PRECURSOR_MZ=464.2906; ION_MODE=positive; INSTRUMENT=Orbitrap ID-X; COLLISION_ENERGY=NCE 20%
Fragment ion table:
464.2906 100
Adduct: [M+H]+
Formula: C28H37N3O3
